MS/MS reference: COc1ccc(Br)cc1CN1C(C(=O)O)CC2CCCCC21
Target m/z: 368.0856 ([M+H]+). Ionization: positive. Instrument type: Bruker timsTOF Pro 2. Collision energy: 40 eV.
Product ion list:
90.0464 3 C7H6+
91.0545 5 C7H7+
92.0624 7 C7H8+
120.0576 5 C8H8O+
168.9653 58 C7H6Br+
170.9811 10 C7H8Br+
198.9757 100 C8H8BrO+
Ion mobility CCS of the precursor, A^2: 172.9
